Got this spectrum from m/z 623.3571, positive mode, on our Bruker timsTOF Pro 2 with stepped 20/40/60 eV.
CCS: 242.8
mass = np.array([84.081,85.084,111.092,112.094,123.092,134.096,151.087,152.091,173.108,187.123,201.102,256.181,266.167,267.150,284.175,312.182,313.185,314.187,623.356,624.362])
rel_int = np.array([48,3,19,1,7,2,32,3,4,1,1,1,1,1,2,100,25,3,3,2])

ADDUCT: [2M+H]+
FORMULA: C17H21N5O
GROUPS: amide; secondary amine; benzene ring; pyrrolidine
SMILES: CC1Cc2ccccc2N1C(=O)c1cn(CC2CCCN2)nn1
NAME: 2-methyl-1-{1-[(pyrrolidin-2-yl)methyl]-1H-1,2,3-triazole-4-carbonyl}-2,3-dihydro-1H-indole
